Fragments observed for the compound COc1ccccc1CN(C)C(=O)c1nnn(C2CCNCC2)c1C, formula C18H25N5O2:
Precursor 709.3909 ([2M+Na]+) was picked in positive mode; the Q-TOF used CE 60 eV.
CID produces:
strong (>30%): 366.1904
medium (5-30%): 189.1013
Collision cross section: 279.8
